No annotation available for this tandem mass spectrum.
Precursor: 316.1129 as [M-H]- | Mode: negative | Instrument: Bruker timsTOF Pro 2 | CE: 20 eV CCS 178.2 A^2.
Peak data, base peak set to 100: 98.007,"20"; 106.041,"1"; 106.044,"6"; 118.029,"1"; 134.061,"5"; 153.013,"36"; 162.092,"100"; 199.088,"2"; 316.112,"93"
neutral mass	317.1198
precursor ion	C16H18N3O2S-
fragments	162.092 C10H12NO-; 153.013 C6H5N2OS-; 134.061 C8H8NO-; 98.007 C4H4NS-
formula	C16H19N3O2S
rdbe	9
groups	phenol; urea; benzene ring; thiazole
smiles	c1(O)cccc(CN(C(=O)NCc2nc(C)cs2)C2CC2)c1
